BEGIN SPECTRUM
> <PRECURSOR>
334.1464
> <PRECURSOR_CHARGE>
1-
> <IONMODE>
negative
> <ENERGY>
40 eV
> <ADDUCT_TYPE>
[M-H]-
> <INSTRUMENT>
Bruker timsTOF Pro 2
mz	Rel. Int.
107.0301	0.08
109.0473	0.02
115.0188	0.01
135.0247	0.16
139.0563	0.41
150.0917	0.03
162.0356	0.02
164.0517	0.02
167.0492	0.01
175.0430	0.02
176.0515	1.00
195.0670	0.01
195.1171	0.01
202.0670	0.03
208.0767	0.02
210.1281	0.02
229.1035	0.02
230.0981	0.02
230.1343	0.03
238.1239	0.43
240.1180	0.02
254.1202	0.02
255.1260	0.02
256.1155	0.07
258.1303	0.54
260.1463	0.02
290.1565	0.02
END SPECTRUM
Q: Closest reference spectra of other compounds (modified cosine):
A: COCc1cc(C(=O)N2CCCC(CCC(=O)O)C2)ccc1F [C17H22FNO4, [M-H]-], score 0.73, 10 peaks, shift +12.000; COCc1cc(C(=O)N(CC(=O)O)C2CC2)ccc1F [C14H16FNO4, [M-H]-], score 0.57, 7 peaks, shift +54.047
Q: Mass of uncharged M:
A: 335.1533
Q: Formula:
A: C18H22FNO4
Q: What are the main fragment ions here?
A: 258.1303 C16H17FNO-, 256.1155 C16H15FNO-, 238.1239 C16H16NO-, 176.0515 C10H7FNO-, 150.0917 C9H12NO-, 139.0563 C8H8FO-, 135.0247 C8H4FO-, 107.0301 C7H4F-
Q: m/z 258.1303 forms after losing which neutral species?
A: C2H4O3
Q: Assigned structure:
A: COCc1cc(C(=O)N2C(C(=O)O)CC3CCCCC32)ccc1F
